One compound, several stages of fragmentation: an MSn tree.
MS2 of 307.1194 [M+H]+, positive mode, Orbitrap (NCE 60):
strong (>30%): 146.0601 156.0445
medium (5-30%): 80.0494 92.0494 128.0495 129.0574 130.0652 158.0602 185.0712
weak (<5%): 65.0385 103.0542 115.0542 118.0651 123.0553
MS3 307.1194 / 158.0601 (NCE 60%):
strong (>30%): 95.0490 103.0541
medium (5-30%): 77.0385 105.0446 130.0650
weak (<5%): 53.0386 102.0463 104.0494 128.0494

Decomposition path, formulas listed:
C17H15N4O2+, minus C7H7N3O gives C10H8NO+
{"formula": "C17H14N4O2", "smiles": "O=C(c1cncc2ccccc12)N1CCc2c(nc[nH]c2=O)C1", "name": "7-(isoquinoline-4-carbonyl)-3H,4H,5H,6H,7H,8H-pyrido[3,4-d]pyrimidin-4-one"}
